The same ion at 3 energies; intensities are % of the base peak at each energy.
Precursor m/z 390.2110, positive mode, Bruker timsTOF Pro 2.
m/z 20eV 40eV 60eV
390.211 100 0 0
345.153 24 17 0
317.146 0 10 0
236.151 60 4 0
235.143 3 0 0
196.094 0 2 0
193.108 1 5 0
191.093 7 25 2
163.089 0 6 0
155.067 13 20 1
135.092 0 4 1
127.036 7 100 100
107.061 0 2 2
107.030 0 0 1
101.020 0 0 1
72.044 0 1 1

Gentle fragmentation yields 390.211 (C20H26F2N5O+) as the main ion, while stronger fragmentation makes 127.036 (C7H5F2+) the main ion.
By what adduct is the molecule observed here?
[M+H]+
Neutral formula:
C20H25F2N5O
Which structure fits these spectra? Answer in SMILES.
CCC(c1ccc(F)cc1F)N1CCN(c2ccc(C(=O)N(C)C)nn2)CC1
